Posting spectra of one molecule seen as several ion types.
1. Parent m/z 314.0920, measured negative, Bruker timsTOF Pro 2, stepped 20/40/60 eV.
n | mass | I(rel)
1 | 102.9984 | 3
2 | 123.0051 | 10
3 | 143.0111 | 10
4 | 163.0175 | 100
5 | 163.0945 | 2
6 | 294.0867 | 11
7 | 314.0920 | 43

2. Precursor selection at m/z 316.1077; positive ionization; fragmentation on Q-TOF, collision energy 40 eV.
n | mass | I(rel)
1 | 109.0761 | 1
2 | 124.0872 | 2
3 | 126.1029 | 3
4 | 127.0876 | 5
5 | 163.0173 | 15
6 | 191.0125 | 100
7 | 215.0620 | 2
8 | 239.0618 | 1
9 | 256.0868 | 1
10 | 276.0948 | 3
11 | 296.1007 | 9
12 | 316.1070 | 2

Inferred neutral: 315.0993 from 314.0920 as [M-H]-, 315.1004 from 316.1077 as [M+H]+
Deduce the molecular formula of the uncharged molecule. C14H13F4N3O
Major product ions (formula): from the [M-H]- precursor, 294.0867 C14H11F3N3O-, 163.0175 C7H3F4-, 143.0111 C7H2F3-, 123.0051 C7HF2-
Putative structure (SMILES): n1c(C)c(C)c(NC(=O)c2ccc(F)cc2C(F)(F)F)n1C
